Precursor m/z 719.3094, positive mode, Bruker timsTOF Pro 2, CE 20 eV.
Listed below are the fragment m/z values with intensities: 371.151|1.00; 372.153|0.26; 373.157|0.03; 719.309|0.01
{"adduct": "[2M+Na]+", "formula": "C17H21FN4O3"}
